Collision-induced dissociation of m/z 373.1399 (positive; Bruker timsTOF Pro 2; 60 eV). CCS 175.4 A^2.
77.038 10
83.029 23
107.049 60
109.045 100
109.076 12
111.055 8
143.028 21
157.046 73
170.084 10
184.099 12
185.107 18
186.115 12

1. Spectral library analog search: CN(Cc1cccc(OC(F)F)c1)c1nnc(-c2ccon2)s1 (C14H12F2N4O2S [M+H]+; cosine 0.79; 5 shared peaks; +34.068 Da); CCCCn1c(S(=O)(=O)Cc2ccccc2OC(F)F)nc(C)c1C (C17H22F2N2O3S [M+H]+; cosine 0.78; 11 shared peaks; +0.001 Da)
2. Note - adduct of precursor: [M+H]+
3. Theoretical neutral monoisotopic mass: 372.1319
4. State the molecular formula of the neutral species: C17H22F2N2O3S
5. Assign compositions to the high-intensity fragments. 157.046 C8H7F2O+; 143.028 C5H7N2OS+; 109.076 C6H9N2+; 109.045 C7H6F+; 107.049 C7H7O+; 77.038 C6H5+
6. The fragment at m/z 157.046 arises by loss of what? C9H16N2O2S
7. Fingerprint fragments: 77.038 = phenyl
8. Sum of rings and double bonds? 7
9. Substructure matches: sulfone; benzene ring; imidazole
10. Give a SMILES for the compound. CCCCn1c(S(=O)(=O)Cc2cccc(OC(F)F)c2)nc(C)c1C
